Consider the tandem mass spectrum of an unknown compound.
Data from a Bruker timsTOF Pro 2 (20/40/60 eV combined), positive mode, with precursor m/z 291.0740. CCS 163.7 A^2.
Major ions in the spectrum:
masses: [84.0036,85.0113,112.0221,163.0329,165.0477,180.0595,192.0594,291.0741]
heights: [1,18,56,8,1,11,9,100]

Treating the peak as [M+H]+ leaves a neutral of 291.0740 - 1.0073 = 290.0667 Da.
10 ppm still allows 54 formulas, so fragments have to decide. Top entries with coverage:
C10H15FN4OS2 -1.4 ppm, 100%
C13H14N4S2 +2.5 ppm, 100%
C12H10F4N2O2 -3.9 ppm, 100%
C9H14N4O5S -6.1 ppm, 100%
Tied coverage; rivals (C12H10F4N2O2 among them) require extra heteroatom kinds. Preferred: C13H14N4S2, +2.5 ppm, RDBE 9.
Taking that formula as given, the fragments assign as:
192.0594 C9H10N3S+, loss of C4H5NS
180.0595 C8H10N3S+, loss of C5H5NS
163.0329 C8H7N2S+, loss of C5H8N2S
112.0221 C5H6NS+, loss of C8H9N3S
Structure: Cc1sc2ncnc(NCCc3cscn3)c2c1C (C13H14N4S2).
